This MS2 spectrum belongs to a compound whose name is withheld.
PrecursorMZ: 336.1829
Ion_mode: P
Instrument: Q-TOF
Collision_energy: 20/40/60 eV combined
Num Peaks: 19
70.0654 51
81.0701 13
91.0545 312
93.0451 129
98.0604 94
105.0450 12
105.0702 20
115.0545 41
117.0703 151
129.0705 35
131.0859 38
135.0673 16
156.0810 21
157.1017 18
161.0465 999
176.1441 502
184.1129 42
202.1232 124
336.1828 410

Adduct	[M+H]+
Formula	C19H21N5O
Smiles	O=C(Nc1nnc2ccccn12)N1CCCC1CCc1ccccc1
